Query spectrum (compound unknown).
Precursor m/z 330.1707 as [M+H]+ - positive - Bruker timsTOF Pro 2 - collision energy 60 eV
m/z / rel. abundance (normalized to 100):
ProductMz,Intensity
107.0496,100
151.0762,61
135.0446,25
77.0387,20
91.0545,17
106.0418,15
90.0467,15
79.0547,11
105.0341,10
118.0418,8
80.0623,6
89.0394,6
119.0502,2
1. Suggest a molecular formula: C19H23NO4
2. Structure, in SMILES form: CCC(Oc1ccccc1)C(=O)NCc1ccc(OC)c(OC)c1
